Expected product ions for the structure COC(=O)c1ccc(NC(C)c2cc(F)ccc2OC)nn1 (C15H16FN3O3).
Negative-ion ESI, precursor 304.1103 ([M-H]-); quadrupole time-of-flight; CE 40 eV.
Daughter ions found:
90.036 24
92.015 29
95.031 999 C6H4F-
111.028 23
124.038 26
136.021 155
151.050 50
151.052 59
161.040 23
162.034 28
178.062 146 C8H8N3O2-
178.069 24
185.053 31
186.039 28
274.063 798 C13H9FN3O3-
